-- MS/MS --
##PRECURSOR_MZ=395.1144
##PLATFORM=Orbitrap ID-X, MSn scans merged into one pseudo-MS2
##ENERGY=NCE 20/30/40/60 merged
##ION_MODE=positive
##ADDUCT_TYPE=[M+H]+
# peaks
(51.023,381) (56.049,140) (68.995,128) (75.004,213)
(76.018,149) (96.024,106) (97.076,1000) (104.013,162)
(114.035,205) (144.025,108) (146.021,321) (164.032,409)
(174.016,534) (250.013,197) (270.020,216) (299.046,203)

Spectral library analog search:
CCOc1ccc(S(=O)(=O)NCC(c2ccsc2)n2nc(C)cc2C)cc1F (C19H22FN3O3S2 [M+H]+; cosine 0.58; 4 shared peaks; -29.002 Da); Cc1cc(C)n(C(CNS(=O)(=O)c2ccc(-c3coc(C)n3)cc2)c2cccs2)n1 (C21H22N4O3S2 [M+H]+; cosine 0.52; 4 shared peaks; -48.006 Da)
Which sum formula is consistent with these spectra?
C18H17F3N4OS
Give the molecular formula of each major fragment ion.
299.046 C13H10F3N2OS+, 174.016 C7H3F3NO+, 146.021 C6H3F3N+, 104.013 C6H2NO+, 97.076 C5H9N2+
Structure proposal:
Cc1cc(C)n(C(CNC(=O)c2ccc(C(F)(F)F)nc2)c2ccsc2)n1
